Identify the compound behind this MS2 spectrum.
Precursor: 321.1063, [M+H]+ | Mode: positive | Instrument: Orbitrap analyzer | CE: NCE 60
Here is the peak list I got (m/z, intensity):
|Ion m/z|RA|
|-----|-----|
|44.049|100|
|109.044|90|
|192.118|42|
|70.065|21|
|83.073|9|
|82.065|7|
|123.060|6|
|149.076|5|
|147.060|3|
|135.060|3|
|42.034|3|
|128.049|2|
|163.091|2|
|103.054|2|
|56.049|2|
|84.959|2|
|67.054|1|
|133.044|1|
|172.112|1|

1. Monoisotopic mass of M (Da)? 320.0995
2. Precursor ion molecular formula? C16H18FN2O2S+
3. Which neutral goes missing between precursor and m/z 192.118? C4H3NO2S
4. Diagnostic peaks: 109.044 = fluorobenzyl, 70.065 = pyrrolinium (proline/pyrrolidine immonium)
5. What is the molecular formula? C16H17FN2O2S
6. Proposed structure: O=C(O)c1csc(CN2CCCC2Cc2ccc(F)cc2)n1
